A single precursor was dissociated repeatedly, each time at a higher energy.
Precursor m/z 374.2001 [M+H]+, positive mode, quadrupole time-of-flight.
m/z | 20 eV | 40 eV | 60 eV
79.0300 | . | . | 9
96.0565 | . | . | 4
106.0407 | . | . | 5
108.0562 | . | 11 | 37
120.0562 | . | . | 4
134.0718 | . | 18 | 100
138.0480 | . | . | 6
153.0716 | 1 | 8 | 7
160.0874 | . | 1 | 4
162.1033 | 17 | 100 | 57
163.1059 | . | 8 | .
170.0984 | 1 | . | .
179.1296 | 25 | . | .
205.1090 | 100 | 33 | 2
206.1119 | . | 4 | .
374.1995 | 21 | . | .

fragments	179.1296 C9H15N4+, 134.0718 C7H8N3+, 108.0562 C5H6N3+
formula	C19H24FN5O2
smiles	COc1ccc(CCNC(=O)NC2CCCN(c3ncccn3)C2)cc1F
